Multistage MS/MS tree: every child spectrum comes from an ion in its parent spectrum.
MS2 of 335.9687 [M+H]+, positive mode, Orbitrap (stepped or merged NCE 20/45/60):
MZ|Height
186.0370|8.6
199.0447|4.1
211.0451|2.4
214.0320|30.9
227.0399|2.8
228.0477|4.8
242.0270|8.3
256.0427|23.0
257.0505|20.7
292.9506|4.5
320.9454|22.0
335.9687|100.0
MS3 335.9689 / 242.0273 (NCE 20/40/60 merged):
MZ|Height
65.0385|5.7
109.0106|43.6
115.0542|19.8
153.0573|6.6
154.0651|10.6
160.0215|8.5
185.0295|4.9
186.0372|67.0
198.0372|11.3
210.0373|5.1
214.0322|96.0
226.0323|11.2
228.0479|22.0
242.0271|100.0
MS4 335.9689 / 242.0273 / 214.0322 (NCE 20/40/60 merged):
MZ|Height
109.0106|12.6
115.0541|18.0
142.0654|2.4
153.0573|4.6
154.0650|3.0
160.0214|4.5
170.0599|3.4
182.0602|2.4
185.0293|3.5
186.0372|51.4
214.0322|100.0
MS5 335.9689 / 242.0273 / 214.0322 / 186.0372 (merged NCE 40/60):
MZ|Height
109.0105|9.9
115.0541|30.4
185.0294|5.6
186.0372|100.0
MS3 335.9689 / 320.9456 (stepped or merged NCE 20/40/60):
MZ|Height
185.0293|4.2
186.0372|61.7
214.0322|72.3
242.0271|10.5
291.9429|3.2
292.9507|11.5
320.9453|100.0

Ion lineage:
C14H11BrNO2S+, minus CH3Br gives C13H8NO2S+, minus CO gives C12H8NOS+, minus CO gives C11H8NS+
C14H11BrNO2S+, minus CH3 gives C13H8BrNO2S+
Formula	C14H10BrNO2S
Smiles	Brc1cc(-c2nc3ccccc3s2)cc(OC)c1O
